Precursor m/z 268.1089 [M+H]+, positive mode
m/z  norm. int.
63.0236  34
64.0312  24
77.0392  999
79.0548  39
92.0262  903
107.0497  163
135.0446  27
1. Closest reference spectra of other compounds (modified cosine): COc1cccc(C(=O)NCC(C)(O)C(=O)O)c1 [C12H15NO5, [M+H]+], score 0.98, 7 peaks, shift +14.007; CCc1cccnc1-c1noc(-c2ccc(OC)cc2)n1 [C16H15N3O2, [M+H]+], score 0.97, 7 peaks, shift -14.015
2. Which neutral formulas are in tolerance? C8H13N9S (+0.6 ppm), C15H13N3O2 (+3.2 ppm), C7H17N5O4S (+5.6 ppm), C10H13F4N3O (+8.0 ppm); 19 CHNOPSFCl formulas within 10 ppm
3. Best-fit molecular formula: C15H13N3O2
4. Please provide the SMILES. COc1cccc(-c2nc(-c3ncccc3C)no2)c1
5. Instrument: Bruker timsTOF Pro 2
6. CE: 60 eV
7. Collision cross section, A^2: 162.3
